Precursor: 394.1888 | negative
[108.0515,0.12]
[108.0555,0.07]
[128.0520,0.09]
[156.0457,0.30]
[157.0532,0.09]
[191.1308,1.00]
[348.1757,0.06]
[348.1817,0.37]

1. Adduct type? [M+HCOO]-
2. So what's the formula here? C20H23N5O
3. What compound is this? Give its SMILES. Cc1ccc(NC2CCN(C(=O)Cc3c[nH]c4ccccc34)CC2)nn1
4. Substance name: 2-(1H-indol-3-yl)-1-{4-[(6-methylpyridazin-3-yl)amino]piperidin-1-yl}ethan-1-one
5. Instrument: Bruker timsTOF Pro 2
6. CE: 40 eV
7. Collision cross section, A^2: 196.3
